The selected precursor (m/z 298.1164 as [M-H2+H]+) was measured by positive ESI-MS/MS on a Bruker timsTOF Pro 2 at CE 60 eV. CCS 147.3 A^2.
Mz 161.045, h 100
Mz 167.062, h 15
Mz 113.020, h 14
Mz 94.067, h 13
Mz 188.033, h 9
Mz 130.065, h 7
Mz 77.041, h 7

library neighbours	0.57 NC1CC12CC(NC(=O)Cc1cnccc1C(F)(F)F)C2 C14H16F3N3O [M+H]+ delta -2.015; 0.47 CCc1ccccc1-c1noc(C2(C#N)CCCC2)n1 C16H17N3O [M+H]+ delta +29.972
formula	C14H16F3N3O
smiles	NC12CCC1CN(C(=O)Cc1cnccc1C(F)(F)F)C2
name	rac-1-[(1R,5S)-1-amino-3-azabicyclo[3.2.0]heptan-3-yl]-2-[4-(trifluoromethyl)pyridin-3-yl]ethan-1-one
